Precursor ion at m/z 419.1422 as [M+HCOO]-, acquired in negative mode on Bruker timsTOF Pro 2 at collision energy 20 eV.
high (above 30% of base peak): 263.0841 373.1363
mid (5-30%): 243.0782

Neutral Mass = 374.1442
Formula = C20H20F2N2O3
Smiles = CC(=O)Nc1ccc(F)c(C(=O)N2CCC(O)(Cc3ccc(F)cc3)C2)c1
